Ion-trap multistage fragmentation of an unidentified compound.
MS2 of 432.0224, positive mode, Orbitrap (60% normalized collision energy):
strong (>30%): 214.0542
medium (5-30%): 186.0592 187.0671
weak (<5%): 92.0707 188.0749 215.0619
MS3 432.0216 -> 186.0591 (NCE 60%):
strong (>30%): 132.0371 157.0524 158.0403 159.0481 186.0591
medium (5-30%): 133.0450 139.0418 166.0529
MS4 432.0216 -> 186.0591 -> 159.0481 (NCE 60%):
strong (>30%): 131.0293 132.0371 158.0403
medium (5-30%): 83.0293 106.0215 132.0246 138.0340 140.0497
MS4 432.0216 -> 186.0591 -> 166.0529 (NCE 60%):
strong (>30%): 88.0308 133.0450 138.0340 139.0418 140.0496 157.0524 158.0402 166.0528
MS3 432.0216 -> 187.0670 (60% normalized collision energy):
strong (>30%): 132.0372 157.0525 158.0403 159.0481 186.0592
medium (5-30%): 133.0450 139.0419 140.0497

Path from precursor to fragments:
C15H16FIN3O3+ -(C4H9INO3)-> C11H7FN2+ -(CHN)-> C10H6FN+
C15H16FIN3O3+ -(C4H9INO3)-> C11H7FN2+ -(FH)-> C11H6N2+
C15H16FIN3O3+ -(C4H8INO3)-> C11H8FN2+
ADDUCT: [M+H]+
FORMULA: C15H15FIN3O3
CLASS: Organoheterocyclic compounds > Pyridines and derivatives > Pyridinecarboxylic acids and derivatives
SMILES: O=C(NCC(O)CO)c1ccncc1Nc1ccc(I)cc1F
NAME: Pimasertib
